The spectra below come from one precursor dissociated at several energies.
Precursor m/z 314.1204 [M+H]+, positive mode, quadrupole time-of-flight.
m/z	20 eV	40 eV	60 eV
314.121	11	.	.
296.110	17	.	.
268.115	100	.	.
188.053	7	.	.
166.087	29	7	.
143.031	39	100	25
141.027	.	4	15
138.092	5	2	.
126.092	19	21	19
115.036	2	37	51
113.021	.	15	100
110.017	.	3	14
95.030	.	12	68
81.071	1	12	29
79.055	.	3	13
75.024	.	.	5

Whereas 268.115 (C14H16F2NO2+) is the most intense fragment under gentle conditions, 113.021 (C6H3F2+) prevails under harsh ones.
Best-fit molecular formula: C15H17F2NO4
2D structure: O=C(COc1ccc(F)cc1F)NC1CCC(C(=O)O)CC1
